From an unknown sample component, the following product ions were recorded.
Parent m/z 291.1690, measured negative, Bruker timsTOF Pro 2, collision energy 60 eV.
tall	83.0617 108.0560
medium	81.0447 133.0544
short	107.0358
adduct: [M-H]-
formula: C12H20N8O
name: 2-(3-methyl-1H-1,2,4-triazol-5-yl)-4-[(1-propyl-1H-1,2,3,4-tetrazol-5-yl)methyl]morpholine
smiles: CCCn1nnnc1CN1CCOC(c2nc(C)n[nH]2)C1
